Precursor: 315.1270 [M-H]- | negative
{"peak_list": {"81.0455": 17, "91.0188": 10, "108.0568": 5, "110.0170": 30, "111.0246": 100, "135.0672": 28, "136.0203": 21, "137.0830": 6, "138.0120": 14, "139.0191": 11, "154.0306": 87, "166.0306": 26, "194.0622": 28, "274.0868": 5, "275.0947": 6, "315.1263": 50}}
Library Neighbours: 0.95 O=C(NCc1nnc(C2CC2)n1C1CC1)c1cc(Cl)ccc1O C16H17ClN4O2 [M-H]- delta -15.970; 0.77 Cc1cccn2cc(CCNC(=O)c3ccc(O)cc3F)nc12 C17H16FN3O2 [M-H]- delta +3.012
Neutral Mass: 316.1336
Formula: C16H17FN4O2
Fragments: 275.0947 C13H12FN4O2-, 166.0306 C8H5FNO2-, 154.0306 C7H5FNO2-, 137.0830 C6H9N4-, 136.0203 C7H3FNO-, 135.0672 C6H7N4-, 111.0246 C6H4FO-, 91.0188 C6H3O-
Smiles: O=C(NCc1nnc(C2CC2)n1C1CC1)c1ccc(F)cc1O
Name: N-[(4,5-dicyclopropyl-4H-1,2,4-triazol-3-yl)methyl]-4-fluoro-2-hydroxybenzamide
Instrument: Bruker timsTOF Pro 2
Collision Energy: 40 eV
Ccs: 236.8
